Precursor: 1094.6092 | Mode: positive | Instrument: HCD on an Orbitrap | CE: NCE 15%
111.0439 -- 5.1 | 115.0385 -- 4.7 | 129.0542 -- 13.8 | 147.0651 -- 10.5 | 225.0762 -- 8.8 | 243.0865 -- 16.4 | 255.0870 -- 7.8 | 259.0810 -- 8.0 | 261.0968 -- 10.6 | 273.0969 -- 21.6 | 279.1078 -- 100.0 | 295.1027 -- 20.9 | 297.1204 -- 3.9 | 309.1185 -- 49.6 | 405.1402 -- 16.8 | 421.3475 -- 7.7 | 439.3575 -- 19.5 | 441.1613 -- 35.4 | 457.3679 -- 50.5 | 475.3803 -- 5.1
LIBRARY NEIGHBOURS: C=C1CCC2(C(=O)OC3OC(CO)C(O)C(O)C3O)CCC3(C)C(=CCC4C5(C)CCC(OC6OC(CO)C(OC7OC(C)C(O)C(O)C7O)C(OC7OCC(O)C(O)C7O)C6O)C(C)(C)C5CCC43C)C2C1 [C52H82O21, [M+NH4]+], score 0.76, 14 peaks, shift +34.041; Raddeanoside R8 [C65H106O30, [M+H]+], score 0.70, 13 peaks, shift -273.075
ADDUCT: [M+NH4]+
FORMULA: C53H88O22
NP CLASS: Terpenoids > Triterpenoids
GROUPS: alcohol, glycoside
NAME: ardisicrenoside A
SMILES: CC1OC(OC2C(OC3COC(OC4CCC5(C)C(CCC6(C)C5CCC57OCC8(CCC(C)(CO)CC85)C(O)CC67C)C4(C)C)C(OC4OC(CO)C(O)C(O)C4O)C3O)OC(CO)C(O)C2O)C(O)C(O)C1O
REPORTED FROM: Ardisia japonica, Ardisia crenata, Ardisia mamillata
